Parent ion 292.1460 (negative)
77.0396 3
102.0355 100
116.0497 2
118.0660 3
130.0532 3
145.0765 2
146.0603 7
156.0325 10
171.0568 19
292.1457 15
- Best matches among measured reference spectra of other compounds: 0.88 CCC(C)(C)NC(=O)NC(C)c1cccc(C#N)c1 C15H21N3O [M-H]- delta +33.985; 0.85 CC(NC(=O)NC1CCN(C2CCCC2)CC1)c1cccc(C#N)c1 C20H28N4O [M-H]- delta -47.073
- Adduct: [M-H]-
- Possible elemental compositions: C18H19N3O (+1.6 ppm), C8H17F2N9O (+2.9 ppm), C13H19F4N3 (+6.0 ppm); 17 CHNOPSFCl formulas within 10 ppm
- Assigned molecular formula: C18H19N3O
- Peak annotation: 171.0568 C10H7N2O-; 156.0325 C9H4N2O-; 102.0355 C7H4N-
- What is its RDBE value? 11
- Structure, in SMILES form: CC(NC(=O)NC(C)c1ccc(C#N)cc1)c1ccccc1
- Which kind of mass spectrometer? Bruker timsTOF Pro 2
- Collision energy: stepped 20/40/60 eV
- CCS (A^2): 176.0
